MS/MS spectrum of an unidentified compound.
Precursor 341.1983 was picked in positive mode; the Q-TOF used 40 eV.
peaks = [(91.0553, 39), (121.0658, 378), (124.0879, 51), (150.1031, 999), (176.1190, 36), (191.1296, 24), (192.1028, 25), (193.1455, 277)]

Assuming [M+H]+, what neutral mass results? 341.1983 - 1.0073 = 340.1910 Da.
10 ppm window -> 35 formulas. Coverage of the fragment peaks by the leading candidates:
C16H25FN4O3 -0.1 ppm, 100%
C12H24N10S +1.2 ppm, 100%
C19H24N4O2 +3.2 ppm, 100%
C14H25ClN8 +5.7 ppm, 100%
Explained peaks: C19H24N4O2 ties C12H24N10S. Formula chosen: C19H24N4O2 (+3.2 ppm, RDBE 10).
Interpreting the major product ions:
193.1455 C10H17N4+, loss of C9H8O2
176.1190 C10H14N3+, loss of C9H11NO2
150.1031 C8H12N3+, loss of C11H13NO2
124.0879 C6H10N3+, loss of C13H15NO2
121.0658 C8H9O+, loss of C11H16N4O
91.0553 C7H7+, loss of C12H18N4O2; benzyl/tropylium
Substructure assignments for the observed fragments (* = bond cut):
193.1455 *N1CCN(c2ncc(C)c(C)n2)CC1
176.1190 *CCN(CC*)c1ncc(C)c(C)n1
124.0879 *N(*)c1ncc(C)c(C)n1
121.0658 *Cc1cccc(OC)c1
Answer: C19H24N4O2, COc1cccc(CC(=O)N2CCN(c3ncc(C)c(C)n3)CC2)c1
